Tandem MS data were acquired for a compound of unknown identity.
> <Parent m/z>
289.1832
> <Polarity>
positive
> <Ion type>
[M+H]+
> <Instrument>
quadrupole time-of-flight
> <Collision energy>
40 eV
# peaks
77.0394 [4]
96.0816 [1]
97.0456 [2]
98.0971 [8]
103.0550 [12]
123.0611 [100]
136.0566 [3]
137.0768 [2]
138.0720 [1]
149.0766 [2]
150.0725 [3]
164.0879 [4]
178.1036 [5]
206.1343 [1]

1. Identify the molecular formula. C16H21FN4
2. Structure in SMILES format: Cc1ccc(F)cc1CN1CCCC(Cn2ccnn2)C1
